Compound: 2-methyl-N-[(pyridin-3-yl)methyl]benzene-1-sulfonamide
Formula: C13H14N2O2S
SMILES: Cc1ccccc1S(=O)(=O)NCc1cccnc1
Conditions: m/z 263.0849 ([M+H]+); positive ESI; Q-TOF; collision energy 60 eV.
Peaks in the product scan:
strong (>30%): 79.042 [C5H5N+] 80.050 [C5H6N+] 107.061 [C6H7N2+]
medium (5-30%): 93.058 [C6H7N+]
weak (<5%): 78.035 [C5H4N+] 92.050 [C6H6N+]
Collision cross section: 162.1
